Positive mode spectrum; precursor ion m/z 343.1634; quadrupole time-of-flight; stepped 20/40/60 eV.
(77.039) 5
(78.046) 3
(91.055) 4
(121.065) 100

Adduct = [M+H]+
Formula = C17H21F3N2O2
Diagnostic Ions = 121.065 = methoxybenzyl; 91.055 = benzyl/tropylium; 77.039 = phenyl
Smiles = COc1ccc(CN(C(=O)C2CNCC2C(F)(F)F)C2CC2)cc1
